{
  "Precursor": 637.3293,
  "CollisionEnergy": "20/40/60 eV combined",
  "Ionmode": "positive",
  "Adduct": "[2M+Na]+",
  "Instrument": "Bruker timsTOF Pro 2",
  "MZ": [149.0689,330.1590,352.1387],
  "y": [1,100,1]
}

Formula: C16H22FN3O2
Moieties: amide, aniline nitrogen, benzene ring, aryl fluoride
Translate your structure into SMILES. Cc1cc(NC(C)C(=O)N(C)CC(=O)NC2CC2)ccc1F
